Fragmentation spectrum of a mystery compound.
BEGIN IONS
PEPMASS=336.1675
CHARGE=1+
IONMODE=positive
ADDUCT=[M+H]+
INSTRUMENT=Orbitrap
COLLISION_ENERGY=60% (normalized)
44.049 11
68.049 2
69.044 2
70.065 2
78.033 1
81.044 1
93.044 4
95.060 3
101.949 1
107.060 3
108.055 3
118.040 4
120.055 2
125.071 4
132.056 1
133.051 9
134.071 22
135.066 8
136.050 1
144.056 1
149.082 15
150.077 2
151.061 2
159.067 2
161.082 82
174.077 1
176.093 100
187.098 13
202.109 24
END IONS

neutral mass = 335.1607
precursor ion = C16H18N9+
fragments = 202.109 C10H12N5+, 187.098 C10H11N4+, 176.093 C8H10N5+, 161.082 C8H9N4+, 149.082 C7H9N4+, 135.066 C6H7N4+, 133.051 C6H5N4+, 44.049 C2H6N+
formula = C16H17N9
rdbe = 13
groups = aniline nitrogen; piperazine; imidazole; pyrazole; pyrimidine
smiles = Cn1cnc2c(N3CCN(c4ccn5nccc5n4)CC3)ncnc21
